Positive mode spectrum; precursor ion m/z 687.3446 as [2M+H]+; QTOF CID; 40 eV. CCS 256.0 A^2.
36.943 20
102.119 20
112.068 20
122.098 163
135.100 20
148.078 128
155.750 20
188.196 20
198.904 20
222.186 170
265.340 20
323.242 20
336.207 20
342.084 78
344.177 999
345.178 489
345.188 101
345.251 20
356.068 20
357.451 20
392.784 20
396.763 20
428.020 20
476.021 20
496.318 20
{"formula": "C19H22FN3O2", "fragments": "344.177 C19H23FN3O2+", "groups": "amide; aniline nitrogen; benzene ring; morpholine; aryl fluoride", "smiles": "C1COCCN1c1cc(F)cc(NC(=O)c2ccc(N(C)C)cc2)c1"}
